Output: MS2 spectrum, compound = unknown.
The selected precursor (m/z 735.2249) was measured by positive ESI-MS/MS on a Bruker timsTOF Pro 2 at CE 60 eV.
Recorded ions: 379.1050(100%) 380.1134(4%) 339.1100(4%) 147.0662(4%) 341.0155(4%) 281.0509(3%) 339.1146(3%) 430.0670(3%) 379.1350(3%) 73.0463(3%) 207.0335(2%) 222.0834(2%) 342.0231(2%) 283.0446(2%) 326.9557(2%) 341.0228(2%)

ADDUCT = [2M+Na]+
PRECURSOR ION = C38H34F2N4NaO8+
FORMULA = C19H17FN2O4
RDBE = 12
SMILES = O=C(O)c1ccc(CNC(=O)c2cc(N3CCCC3=O)ccc2F)cc1
